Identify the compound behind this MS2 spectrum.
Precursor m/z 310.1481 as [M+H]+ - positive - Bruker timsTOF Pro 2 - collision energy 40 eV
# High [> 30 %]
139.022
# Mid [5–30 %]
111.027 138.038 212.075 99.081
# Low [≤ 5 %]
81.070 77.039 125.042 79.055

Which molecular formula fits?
C16H23NO3S
Q: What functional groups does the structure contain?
amide, thiophene
Translate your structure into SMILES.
Cc1cc(C(=O)N(CC2CCOCC2)C2COC2)c(C)s1
